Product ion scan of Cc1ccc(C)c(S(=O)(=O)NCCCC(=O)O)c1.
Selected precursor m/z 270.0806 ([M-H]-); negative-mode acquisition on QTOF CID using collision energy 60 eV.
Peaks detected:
```text
78.974   100
63.963   23
77.966   20
61.971   17
184.043   6
121.064   4
```
